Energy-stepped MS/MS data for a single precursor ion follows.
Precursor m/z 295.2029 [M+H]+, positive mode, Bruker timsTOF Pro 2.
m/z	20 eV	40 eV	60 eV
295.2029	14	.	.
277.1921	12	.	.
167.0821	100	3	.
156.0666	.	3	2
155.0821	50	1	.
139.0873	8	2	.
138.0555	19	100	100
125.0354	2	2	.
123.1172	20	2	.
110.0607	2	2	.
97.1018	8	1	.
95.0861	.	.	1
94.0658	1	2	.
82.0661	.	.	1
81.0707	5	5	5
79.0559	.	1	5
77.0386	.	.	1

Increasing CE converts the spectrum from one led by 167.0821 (C8H11N2O2+) to one led by 138.0555 (C7H8NO2+).
fragments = 277.1921 C16H25N2O2+, 167.0821 C8H11N2O2+, 155.0821 C7H11N2O2+, 138.0555 C7H8NO2+, 123.1172 C9H15+
formula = C16H26N2O3
smiles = CC(C)c1cc(C(=O)NCC2CCOC2C(C)(C)C)no1
name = N-{[(2S,3R)-2-tert-butyloxolan-3-yl]methyl}-5-(propan-2-yl)-1,2-oxazole-3-carboxamide
